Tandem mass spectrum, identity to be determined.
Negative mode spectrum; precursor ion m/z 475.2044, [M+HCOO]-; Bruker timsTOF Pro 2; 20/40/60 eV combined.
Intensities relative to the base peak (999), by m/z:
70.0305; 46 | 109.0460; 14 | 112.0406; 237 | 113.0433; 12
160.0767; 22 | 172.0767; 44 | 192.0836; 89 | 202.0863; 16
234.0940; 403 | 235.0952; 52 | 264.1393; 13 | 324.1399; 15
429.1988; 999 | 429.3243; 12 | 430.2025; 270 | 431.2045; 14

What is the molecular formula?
C27H27FN2O2
Structure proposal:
O=C(NCCc1ccc(F)cc1)C1CCC(=O)N(Cc2ccccc2)C1c1ccccc1
